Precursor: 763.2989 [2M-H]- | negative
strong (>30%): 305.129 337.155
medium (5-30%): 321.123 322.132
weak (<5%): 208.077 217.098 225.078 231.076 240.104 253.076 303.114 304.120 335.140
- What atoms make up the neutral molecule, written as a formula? C21H22N2O5
- PRECURSOR_FORMULA: C42H43N4O10-
- Compound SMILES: COc1ccc(C(=O)N2CCCC2)cc1NC(=O)c1cccc(CC(=O)O)c1
- MS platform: Bruker timsTOF Pro 2
- Which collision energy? 60 eV
- CCS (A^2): 262.1
